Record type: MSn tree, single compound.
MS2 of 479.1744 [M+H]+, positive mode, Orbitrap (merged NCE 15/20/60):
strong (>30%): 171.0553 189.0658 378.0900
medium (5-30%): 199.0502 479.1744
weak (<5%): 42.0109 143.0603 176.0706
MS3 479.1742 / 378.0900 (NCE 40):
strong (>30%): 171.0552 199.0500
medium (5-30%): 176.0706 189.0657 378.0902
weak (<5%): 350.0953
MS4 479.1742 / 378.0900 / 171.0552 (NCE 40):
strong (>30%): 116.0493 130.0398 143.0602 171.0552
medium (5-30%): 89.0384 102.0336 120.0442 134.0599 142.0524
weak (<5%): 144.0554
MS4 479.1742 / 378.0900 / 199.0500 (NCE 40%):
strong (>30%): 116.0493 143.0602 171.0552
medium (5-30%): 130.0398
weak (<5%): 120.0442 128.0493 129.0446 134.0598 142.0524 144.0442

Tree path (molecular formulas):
C25H27N4O4S+, minus C5H11NO gives C20H16N3O3S+
- Molecular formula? C25H26N4O4S
- Propose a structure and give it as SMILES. COc1ccc(C)cc1-n1c(SCC(=O)NCC2CCCO2)nc2c([nH]c3ccccc32)c1=O
